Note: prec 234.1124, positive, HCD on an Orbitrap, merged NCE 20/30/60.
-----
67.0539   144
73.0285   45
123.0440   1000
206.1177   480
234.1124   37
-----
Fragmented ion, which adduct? [M+H-H2O]+. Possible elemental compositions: C13H17NO4 (-0.3 ppm), C11H19F2NOS (+0.6 ppm), C8H18ClN5O2 (+3.1 ppm), C7H18N5O3P (+3.8 ppm); 5 CHNOPSFCl formulas within 5 ppm. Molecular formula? C13H17NO4. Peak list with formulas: 206.1177 C12H16NO2+, 123.0440 C7H7O2+, 67.0539 C5H7+. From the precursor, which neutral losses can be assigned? CO (carbon monoxide) to 206.1177. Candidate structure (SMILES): Cc1cc(C)c(C(=O)N2CCCCC2C(=O)O)o1.
